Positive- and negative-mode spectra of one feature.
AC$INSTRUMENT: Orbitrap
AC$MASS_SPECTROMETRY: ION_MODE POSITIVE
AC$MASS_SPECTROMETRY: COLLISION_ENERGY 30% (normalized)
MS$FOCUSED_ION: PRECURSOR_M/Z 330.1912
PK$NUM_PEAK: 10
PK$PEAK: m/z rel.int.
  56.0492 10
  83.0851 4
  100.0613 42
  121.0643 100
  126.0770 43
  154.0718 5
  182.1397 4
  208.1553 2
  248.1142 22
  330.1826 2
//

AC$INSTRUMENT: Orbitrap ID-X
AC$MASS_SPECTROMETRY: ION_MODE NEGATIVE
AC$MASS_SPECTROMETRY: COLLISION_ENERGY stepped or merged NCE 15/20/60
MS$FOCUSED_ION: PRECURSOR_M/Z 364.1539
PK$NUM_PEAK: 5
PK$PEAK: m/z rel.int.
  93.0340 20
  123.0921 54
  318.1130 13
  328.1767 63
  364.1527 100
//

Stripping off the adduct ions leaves 329.1839 from 330.1912 as [M+H]+; 329.1845 from 364.1539 as [M+Cl]-.
{"formula": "C17H23N5O2", "fragments": "from the [M+H]+ precursor, 248.1142 C11H14N5O2+; 126.0770 C4H8N5+; 121.0643 C8H9O+; 100.0613 C2H6N5+; 56.0492 C3H6N+", "smiles": "CC(Oc1ccccc1)C(=O)NCc1nnnn1C1CCCCC1"}
